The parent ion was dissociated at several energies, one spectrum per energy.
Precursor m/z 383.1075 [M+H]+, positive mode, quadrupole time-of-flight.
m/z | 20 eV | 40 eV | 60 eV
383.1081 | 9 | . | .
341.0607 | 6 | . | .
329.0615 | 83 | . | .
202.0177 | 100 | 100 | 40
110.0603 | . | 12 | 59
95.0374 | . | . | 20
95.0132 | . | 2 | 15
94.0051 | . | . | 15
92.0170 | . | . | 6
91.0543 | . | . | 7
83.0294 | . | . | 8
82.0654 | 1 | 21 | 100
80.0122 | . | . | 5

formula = C17H19FN2O5S
smiles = CN(C)S(=O)(=O)c1cc(C(=O)Nc2ccc(F)cc2OCC2CC2)co1
